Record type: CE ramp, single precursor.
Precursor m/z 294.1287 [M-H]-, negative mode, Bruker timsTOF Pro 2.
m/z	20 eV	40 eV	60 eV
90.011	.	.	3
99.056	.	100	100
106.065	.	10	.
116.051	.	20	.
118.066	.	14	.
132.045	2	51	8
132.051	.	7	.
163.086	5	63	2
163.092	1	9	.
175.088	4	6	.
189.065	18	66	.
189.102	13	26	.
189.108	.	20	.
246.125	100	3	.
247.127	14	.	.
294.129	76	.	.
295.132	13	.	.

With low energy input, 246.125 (C13H16N3O2-) is the prominent product ion; with high energy input, 99.056 (C4H7N2O-) is.
Question: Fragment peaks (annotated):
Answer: 246.125 C13H16N3O2-, 189.102 C11H13N2O-, 189.065 C10H9N2O2-, 163.086 C9H11N2O-, 132.045 C8H6NO-, 118.066 C8H8N-, 116.051 C8H6N-, 99.056 C4H7N2O-
Question: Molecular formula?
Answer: C14H21N3O2S
Question: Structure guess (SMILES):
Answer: CNC(=O)c1ccc(C)c(NC(=O)C(N)CCSC)c1
Question: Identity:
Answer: 3-[(2R)-2-amino-4-(methylsulfanyl)butanamido]-N,4-dimethylbenzamide
